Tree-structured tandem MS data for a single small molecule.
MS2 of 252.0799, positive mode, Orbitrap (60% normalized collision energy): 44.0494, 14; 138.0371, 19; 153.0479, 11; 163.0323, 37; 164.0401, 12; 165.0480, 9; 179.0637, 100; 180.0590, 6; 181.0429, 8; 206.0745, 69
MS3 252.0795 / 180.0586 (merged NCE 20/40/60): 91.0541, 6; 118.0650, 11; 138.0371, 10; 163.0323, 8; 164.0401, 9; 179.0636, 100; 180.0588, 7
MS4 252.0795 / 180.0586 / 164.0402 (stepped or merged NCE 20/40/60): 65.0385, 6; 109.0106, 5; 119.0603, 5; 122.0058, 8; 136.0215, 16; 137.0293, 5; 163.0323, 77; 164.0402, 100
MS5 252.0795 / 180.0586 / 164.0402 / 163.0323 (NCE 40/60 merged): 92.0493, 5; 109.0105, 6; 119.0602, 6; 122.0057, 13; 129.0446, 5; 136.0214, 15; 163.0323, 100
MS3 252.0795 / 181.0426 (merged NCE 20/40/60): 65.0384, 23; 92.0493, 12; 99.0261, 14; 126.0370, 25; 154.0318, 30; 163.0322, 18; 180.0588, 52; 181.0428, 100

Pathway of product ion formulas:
C11H14N3O2S+, minus C3H4O2 gives C8H10N3S+, minus H2N gives C8H8N2S+, minus H gives C8H7N2S+
{"adduct": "[M+H]+", "formula": "C11H13N3O2S", "name": "2-(5,6-Dimethyl-thieno[2,3-d]pyrimidin-4-ylamino)-propionic acid", "smiles": "Cc1sc2ncnc(NC(C)C(=O)O)c2c1C"}
